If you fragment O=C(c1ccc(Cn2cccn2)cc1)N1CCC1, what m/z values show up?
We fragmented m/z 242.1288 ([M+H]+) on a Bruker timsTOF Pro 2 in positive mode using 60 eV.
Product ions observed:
m/z|intensidade|atribuição
118.0660|100|C8H8N+
90.0469|85|C7H6+
89.0393|70|C7H5+
91.0549|49|C7H7+
77.0393|30|C6H5+
117.0579|26|C8H7N+
130.0661|18|C9H8N+
103.0553|12|C8H7+
156.0688|9|C10H8N2+
105.0339|9|C7H5O+
128.0625|6|
116.0500|6|C8H6N+
129.0580|6|C9H7N+
157.0755|5|C10H9N2+
155.0610|4|C10H7N2+
102.0349|4|C7H4N+
104.0496|4|C7H6N+
146.0975|3|C10H12N+
102.0473|3|C8H6+
128.0516|3|C9H6N+
